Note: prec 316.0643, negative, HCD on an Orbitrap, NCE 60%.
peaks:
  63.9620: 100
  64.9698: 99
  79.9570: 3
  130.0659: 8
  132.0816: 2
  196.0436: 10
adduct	[M-H]-
formula	C16H15NO4S
smiles	O=C(O)c1cccc(S(=O)(=O)N2CCc3ccccc3C2)c1
